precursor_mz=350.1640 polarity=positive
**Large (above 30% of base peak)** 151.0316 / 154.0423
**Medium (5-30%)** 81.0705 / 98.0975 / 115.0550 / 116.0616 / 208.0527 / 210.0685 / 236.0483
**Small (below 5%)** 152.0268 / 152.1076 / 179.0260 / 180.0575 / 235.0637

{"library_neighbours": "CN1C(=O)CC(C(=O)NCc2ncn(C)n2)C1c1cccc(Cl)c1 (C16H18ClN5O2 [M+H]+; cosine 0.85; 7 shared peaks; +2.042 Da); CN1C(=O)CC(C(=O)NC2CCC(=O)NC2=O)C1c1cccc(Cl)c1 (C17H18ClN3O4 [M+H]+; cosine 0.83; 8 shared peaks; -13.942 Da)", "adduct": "[M+H]+", "candidate_formulas": "C16H20F5N3 (-2.9 ppm), C18H24ClN3O2 (+2.9 ppm), C16H28FNO2S2 (+6.2 ppm), C19H19N5O2 (+8.2 ppm); 52 CHNOPSFCl formulas within 10 ppm", "formula": "C18H24ClN3O2", "precursor_ion": "C18H25ClN3O2+", "fragments": "210.0685 C11H13ClNO+; 208.0527 C11H11ClNO+; 154.0423 C8H9ClN+; 151.0316 C9H8Cl+; 81.0705 C6H9+", "groups": "amide; lactam; primary amine; benzene ring; aryl chloride", "name": "N-[2-(aminomethyl)cyclopentyl]-2-(3-chlorophenyl)-1-methyl-5-oxopyrrolidine-3-carboxamide", "smiles": "CN1C(=O)CC(C(=O)NC2CCCC2CN)C1c1cccc(Cl)c1", "instrument": "Bruker timsTOF Pro 2", "collision_energy": "40 eV", "ccs": "188.7"}
